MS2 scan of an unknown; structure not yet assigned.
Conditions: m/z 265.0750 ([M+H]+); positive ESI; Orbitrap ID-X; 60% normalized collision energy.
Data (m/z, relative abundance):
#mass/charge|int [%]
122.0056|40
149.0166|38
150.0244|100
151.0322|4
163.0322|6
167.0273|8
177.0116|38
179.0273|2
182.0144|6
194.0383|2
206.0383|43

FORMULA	C11H12N4O2S
SMILES	NC(=O)CCNC(=O)c1ccc2nc(N)sc2c1
